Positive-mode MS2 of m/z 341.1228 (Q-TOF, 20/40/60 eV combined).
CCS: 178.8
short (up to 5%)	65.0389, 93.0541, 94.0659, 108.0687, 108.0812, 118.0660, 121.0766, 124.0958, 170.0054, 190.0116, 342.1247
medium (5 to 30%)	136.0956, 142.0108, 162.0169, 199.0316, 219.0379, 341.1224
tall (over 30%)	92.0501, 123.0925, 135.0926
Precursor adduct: [M+H]+. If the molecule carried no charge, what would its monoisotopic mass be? 340.1147. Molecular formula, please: C15H15F3N4O2. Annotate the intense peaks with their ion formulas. 219.0379 C8H6F3N2O2+, 199.0316 C8H5F2N2O2+, 162.0169 C6H3F3NO+. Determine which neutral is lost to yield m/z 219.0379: C7H10N2. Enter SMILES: CN(C)c1ncccc1CNC(=O)c1ccc(C(F)(F)F)c(=O)[nH]1.
